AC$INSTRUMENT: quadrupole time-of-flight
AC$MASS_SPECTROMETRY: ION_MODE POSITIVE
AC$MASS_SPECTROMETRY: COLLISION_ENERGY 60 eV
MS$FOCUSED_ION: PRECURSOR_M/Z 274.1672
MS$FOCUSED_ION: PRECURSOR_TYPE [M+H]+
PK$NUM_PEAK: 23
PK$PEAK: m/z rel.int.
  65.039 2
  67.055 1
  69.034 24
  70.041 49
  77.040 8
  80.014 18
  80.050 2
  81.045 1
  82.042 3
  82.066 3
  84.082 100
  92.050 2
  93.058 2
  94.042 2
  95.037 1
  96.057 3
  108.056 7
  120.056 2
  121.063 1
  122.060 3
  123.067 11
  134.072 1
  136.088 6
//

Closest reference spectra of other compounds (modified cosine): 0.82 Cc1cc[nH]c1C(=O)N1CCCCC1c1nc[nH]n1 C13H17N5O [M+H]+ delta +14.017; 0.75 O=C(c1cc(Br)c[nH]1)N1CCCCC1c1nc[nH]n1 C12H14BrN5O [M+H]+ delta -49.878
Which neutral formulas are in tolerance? C11H20FN5O2 (-0.7 ppm), C6H21ClFN9 (+2.5 ppm), C14H19N5O (+3.5 ppm), C8H21F2N5O3 (-4.8 ppm), C14H27NS2 (+5.2 ppm); 10 CHNOPSFCl formulas within 10 ppm
Which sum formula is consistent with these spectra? C14H19N5O
Calculated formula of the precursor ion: C14H20N5O+
Indicative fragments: 84.082 = tetrahydropyridinium (piperidine type)
Substructures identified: tertiary amine; piperidine
Identify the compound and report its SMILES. c1nc(C2CCCCN2Cc2cnoc2C2CC2)n[nH]1
